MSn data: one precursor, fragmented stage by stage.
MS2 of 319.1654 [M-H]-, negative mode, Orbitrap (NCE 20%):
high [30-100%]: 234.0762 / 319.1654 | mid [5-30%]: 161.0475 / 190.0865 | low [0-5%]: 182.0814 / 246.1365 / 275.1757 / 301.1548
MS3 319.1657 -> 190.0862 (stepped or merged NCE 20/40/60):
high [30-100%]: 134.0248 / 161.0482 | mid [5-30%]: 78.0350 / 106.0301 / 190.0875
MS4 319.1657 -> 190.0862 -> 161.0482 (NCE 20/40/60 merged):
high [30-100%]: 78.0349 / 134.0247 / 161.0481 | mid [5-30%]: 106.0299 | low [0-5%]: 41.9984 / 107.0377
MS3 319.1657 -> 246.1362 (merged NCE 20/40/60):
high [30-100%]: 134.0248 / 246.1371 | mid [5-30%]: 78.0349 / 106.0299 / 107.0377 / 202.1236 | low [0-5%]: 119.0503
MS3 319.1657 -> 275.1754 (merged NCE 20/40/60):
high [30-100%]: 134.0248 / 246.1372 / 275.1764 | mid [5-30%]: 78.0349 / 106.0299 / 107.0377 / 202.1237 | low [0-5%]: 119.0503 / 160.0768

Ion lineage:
C17H23N2O4- -(C6H11NO2)-> C11H12NO2- -(C2H5)-> C9H7NO2-
C17H23N2O4- -(C3H5O2)-> C14H18N2O2-
C17H23N2O4- -(CO2)-> C16H23N2O2-
FORMULA: C17H24N2O4
SMILES: CCOc1ccc(NC(=O)CC(C(=O)O)N2CCCCC2)cc1
